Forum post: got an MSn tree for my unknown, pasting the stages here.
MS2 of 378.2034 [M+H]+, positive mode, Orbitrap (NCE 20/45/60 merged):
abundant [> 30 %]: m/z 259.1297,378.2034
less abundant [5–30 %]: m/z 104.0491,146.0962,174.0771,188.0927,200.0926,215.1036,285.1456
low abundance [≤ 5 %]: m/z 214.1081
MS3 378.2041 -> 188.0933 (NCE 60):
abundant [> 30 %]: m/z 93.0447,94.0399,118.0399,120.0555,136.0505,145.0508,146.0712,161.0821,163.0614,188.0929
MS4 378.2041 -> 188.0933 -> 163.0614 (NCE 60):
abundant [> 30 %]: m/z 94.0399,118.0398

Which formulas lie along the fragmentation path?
C20H24N7O+ -(C11H14N2O)-> C9H10N5+
Empirical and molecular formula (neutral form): C20H23N7O. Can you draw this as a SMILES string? c1ccc(N2CCN(c3nc(N4CCOCC4)c4nccnc4n3)CC2)cc1.
